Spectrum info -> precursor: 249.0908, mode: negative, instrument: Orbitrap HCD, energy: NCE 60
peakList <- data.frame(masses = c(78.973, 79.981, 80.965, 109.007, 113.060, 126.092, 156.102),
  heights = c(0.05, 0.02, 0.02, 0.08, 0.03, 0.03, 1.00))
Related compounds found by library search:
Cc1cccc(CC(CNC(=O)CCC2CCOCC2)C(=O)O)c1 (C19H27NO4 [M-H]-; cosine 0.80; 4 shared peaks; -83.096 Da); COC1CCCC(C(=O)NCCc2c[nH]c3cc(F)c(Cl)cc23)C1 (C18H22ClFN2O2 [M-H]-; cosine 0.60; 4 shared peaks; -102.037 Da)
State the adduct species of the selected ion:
[M-H]-
Neutral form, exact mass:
250.0987
Proposed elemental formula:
C9H18N2O4S
For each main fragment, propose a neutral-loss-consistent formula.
156.102 C8H14NO2-; 109.007 CH5N2O2S-; 78.973 HNO2S-
Functional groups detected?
carboxylic acid; sulfonamide; pyrrolidine
Inferred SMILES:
CNS(=O)(=O)N1CCC(C(=O)O)(C(C)C)C1
